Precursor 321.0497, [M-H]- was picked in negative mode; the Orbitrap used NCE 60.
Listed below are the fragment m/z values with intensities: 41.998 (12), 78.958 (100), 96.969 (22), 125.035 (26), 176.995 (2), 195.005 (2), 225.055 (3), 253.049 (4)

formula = C10H15N2O8P
class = Nucleosides, nucleotides, and analogues / Pyrimidine nucleotides
smiles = Cc1cn(C2CC(O)C(COP(=O)(O)O)O2)c(=O)[nH]c1=O
name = 5'-Thymidylic acid
reported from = Homo sapiens, Escherichia coli
